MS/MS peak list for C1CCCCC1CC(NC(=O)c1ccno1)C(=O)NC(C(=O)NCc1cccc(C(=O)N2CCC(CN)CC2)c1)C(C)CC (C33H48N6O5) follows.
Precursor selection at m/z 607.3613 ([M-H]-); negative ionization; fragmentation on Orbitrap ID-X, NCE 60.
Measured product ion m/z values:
peak_list <- data.frame(MZ = c(97.0039, 111.0195, 122.0970, 129.1028, 139.0872, 168.0899, 195.1132, 246.1596, 265.1910, 328.1523, 359.2438, 385.2241),
  intensity = c(55, 21, 18, 11, 12, 15, 100, 11, 39, 36, 66, 11))
